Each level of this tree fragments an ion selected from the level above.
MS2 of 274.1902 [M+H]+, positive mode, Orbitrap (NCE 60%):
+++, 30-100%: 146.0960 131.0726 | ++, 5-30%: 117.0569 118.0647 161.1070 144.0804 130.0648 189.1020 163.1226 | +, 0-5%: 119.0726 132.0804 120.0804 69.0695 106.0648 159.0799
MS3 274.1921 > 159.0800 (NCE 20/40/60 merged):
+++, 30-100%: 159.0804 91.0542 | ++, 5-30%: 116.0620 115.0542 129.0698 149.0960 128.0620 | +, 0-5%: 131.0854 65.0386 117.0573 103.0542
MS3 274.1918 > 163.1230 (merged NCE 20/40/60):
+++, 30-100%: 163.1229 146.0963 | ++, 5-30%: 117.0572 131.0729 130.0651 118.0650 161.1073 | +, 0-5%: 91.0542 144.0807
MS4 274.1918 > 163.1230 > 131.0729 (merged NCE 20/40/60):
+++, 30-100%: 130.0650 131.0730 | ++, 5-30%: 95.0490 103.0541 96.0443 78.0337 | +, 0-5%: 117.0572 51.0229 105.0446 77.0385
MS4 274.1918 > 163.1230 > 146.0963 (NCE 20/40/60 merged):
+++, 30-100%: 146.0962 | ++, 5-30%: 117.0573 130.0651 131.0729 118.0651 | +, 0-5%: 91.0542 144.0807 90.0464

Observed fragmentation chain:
C16H24N3O+ -(C6H9NO)-> C10H15N2+ -(CH6N)-> C9H9N+
C16H24N3O+ -(C6H9NO)-> C10H15N2+ -(H3N)-> C10H12N+
FORMULA	C16H23N3O
SMILES	O=C(NC1CCCC1)N1CCC(c2ccccn2)CC1
NAME	N-cyclopentyl-4-(pyridin-2-yl)piperidine-1-carboxamide
